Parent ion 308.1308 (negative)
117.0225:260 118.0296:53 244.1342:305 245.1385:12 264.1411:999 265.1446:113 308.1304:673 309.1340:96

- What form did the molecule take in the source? [M-H]-
- What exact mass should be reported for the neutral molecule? 309.1376
- Molecular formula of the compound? C16H20FNO4
- Major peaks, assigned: 264.1411 C15H19FNO2-, 244.1342 C15H18NO2-, 117.0225 C7H3NO-
- What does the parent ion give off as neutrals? CO2 (carbon dioxide) to 264.1411
- Which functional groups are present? carboxylic acid; amide; methoxy; benzene ring; aryl fluoride
- Any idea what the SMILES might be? C1CCCC(COC)(NC(=O)c2ccc(C(=O)O)cc2F)C1
- MS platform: Bruker timsTOF Pro 2
- Energy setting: 20 eV
- Collision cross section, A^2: 182.7
